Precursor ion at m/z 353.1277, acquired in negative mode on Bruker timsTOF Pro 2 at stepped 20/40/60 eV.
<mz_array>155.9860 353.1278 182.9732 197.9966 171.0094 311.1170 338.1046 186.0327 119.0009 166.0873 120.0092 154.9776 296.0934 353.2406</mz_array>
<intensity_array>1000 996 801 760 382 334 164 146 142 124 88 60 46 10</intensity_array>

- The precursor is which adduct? [M-H]-
- Exact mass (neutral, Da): 354.1346
- Formula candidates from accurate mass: C17H23ClN2O4 (+1.0 ppm), C13H24F2N4OS2 (-2.8 ppm), C12H20F6N2O3 (-8.0 ppm), C11H21F2N6O3P (-8.8 ppm), C17H22O8 (+9.9 ppm); 77 CHNOPSFCl formulas within 10 ppm
- Anyone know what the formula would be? C17H23ClN2O4
- Which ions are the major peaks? 338.1046 C16H19ClN2O4-; 311.1170 C15H20ClN2O3-; 197.9966 C8H5ClNO3-
- Determine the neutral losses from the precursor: CH3 (a methyl radical) to 338.1046, C2H2O (ketene) to 311.1170
- Best-matching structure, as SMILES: COc1cc(OC)c(NC(=O)C(NC(C)=O)C2CCCC2)cc1Cl
- Identified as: N-(5-chloro-2,4-dimethoxyphenyl)-2-cyclopentyl-2-acetamidoacetamide
